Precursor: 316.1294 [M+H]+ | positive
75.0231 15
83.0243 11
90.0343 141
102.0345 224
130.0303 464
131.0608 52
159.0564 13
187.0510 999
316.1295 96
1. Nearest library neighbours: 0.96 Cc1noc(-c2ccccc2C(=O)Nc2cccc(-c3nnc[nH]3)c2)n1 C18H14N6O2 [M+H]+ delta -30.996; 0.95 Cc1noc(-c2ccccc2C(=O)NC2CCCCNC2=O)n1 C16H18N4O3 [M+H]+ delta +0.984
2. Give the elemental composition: C16H17N3O4
3. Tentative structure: Cc1noc(-c2ccccc2C(=O)N2CCCC(C(=O)O)C2)n1
4. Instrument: Bruker timsTOF Pro 2
5. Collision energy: 20/40/60 eV combined
6. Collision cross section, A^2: 164.8
